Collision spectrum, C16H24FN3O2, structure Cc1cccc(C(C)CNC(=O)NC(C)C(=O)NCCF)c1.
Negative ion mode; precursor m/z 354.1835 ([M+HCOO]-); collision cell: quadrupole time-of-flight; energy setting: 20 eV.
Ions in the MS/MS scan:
308.1771, 847 C16H23FN3O2-
288.1713, 283 C16H22N3O2-
245.1291, 552 C14H17N2O2-
176.0833, 39
156.0774, 154 C6H10N3O2-
133.0780, 1000 C5H10FN2O-
113.0714, 92 C5H9N2O-
Collision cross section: 198.9
